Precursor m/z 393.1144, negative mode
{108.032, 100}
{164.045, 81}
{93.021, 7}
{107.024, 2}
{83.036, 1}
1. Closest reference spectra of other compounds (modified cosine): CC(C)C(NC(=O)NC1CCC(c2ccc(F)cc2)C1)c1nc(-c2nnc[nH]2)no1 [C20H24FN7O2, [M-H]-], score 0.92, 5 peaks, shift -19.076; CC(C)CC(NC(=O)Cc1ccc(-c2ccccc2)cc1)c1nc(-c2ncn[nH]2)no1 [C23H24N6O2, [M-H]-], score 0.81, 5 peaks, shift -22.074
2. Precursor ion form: [M-H]-
3. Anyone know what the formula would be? C16H19FN6O3S
4. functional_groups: sulfonamide; benzene ring; aryl fluoride
5. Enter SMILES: CC(C)(C)C(NS(=O)(=O)Cc1ccc(F)cc1)c1nc(-c2nnc[nH]2)no1
6. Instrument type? Bruker timsTOF Pro 2
7. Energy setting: 60 eV
8. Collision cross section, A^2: 188.4
